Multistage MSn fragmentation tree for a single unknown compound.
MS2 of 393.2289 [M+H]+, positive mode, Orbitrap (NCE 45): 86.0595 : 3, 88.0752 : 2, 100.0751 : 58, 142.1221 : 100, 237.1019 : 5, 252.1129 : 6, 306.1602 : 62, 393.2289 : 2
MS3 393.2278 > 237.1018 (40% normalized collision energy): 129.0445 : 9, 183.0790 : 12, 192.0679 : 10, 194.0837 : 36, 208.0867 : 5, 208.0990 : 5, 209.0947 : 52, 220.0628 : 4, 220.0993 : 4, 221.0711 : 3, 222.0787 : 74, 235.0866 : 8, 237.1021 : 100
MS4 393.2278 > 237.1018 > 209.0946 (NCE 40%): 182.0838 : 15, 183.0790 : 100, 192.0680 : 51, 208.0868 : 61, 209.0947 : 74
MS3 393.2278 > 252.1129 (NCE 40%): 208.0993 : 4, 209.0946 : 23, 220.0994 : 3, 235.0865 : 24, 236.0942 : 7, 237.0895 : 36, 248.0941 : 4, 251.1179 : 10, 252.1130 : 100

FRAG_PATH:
C23H29N4O2+ -(C8H16N2O)-> C15H13N2O+ -(N2)-> C15H13O+
C23H29N4O2+ -(C8H15NO)-> C15H14N3O+
{"formula": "C23H28N4O2", "smiles": "CCC(CN1CCOCC1)Nc1nc(-c2ccc(OC)cc2)nc2ccccc12", "name": "2-(4-METHOXYPHENYL)-N-[1-(MORPHOLIN-4-YL)BUTAN-2-YL]QUINAZOLIN-4-AMINE"}
